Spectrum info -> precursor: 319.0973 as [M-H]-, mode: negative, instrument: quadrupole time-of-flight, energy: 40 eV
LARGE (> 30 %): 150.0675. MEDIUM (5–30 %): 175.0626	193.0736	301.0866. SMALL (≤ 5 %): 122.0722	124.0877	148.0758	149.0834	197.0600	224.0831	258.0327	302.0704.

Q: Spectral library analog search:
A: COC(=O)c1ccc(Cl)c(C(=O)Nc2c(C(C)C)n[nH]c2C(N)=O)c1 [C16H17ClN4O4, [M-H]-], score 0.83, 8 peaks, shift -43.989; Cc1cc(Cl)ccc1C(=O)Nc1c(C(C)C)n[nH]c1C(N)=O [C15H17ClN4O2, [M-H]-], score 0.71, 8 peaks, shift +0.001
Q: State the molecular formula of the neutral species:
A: C15H17ClN4O2
Q: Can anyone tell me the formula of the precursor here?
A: C15H16ClN4O2-
Q: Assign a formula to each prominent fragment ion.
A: 301.0866 C15H14ClN4O-; 224.0831 C13H10N3O-; 193.0736 C8H9N4O2-; 175.0626 C8H7N4O-; 150.0675 C7H8N3O-
Q: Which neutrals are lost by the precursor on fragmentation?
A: H2O (water) to 301.0866
Q: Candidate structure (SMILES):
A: Cc1ccc(C(=O)Nc2c(C(C)C)n[nH]c2C(N)=O)c(Cl)c1
